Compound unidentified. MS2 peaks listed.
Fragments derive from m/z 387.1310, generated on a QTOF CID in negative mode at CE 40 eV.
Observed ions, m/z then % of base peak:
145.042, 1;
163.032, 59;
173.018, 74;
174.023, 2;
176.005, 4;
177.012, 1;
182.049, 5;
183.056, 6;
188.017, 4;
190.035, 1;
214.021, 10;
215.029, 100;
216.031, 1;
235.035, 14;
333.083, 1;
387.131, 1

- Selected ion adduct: [M-H]-
- Monoisotopic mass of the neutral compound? 388.1369
- formula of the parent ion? C19H20FN4O2S-
- What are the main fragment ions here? 235.035 C11H8FN2OS-; 215.029 C11H7N2OS-; 173.018 C9H5N2S-
- Single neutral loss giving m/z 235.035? C8H12N2O
- Suggest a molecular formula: C19H21FN4O2S
- Double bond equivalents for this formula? 11
- Structural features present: amide, tertiary amine, benzene ring, thiazole, aryl fluoride
- Enter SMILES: O=C(Cc1csc(NC(=O)c2ccccc2F)n1)NCCN1CC=CCC1
